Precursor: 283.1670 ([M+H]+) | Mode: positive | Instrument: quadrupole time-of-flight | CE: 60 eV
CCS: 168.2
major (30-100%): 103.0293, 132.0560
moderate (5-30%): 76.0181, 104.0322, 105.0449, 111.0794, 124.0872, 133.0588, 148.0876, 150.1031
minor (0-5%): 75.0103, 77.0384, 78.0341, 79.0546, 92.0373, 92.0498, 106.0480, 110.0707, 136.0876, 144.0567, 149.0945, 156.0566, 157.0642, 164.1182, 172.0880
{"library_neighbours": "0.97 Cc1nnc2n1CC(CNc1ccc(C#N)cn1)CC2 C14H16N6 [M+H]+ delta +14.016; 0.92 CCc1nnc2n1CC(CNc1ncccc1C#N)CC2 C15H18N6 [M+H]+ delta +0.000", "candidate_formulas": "C12H27FN2S2 (-0.9 ppm), C15H18N6 (+1.5 ppm), C11H23FN2O5 (+2.2 ppm), C12H19FN6O (-2.5 ppm), C11H24ClFN4O (-9.0 ppm); 19 CHNOPSFCl formulas within 10 ppm", "formula": "C15H18N6", "fragments": "132.0560 C7H6N3+, 105.0449 C6H5N2+, 103.0293 C6H3N2+", "smiles": "CCc1nnc2n1CC(CNc1ccc(C#N)cn1)CC2"}
